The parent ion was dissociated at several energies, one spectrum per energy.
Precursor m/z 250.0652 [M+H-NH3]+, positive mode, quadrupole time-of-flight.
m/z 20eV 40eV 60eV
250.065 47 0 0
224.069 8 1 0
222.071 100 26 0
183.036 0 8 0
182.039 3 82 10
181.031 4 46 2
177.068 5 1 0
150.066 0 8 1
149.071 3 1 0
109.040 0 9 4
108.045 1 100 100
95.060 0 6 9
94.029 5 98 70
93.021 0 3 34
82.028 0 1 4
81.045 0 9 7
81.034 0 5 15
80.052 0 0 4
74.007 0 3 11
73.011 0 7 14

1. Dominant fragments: 222.071 C10H12N3OS+, 182.039 C7H8N3OS+, 74.007 C2H4NS+, 73.011 C3H5S+
2. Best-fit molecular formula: C11H14N4O2S
3. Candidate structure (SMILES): CCC(Sc1nnc(-c2ccco2)n1C)C(N)=O
4. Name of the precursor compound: 2-{[5-(furan-2-yl)-4-methyl-4H-1,2,4-triazol-3-yl]sulfanyl}butanamide
